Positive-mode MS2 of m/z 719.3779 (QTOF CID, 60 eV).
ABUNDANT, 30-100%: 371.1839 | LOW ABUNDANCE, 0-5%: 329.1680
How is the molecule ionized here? [2M+Na]+. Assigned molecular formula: C21H24N4O. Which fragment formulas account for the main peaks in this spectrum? 371.1839 C21H24N4NaO+.
